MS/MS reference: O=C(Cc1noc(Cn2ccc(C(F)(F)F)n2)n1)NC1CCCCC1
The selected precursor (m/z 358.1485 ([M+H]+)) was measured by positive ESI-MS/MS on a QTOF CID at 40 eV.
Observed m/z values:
+++ (over 30%)	149.033 [C5H4F3N2+]
++ (5 to 30%)	83.086 [C6H11+] 100.051 [C3H6N3O+] 112.051 [C4H6N3O+] 126.047 183.048 188.057 203.055 [C7H6F3N4+] 216.052 [C9H6N5O2+] 231.049 [C8H6F3N4O+] 236.058 [C9H7FN5O2+] 259.044 [C9H6F3N4O2+]
